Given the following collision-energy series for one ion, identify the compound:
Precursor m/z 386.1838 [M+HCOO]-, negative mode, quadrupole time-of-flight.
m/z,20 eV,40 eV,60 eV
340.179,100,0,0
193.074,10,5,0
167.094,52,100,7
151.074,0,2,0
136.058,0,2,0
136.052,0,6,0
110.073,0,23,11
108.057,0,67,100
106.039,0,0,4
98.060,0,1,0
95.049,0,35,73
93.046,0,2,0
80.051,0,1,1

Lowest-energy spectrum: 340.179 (C18H22N5O2-) on top. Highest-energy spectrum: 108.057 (C5H6N3-) on top.
Give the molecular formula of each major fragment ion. 340.179 C18H22N5O2-, 193.074 C8H9N4O2-, 167.094 C7H11N4O-, 110.073 C5H8N3-, 108.057 C5H6N3-
Proposed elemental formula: C18H23N5O2
Structure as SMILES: CNC(=O)Cn1nc(NC(=O)NC2CCCc3ccccc32)cc1C
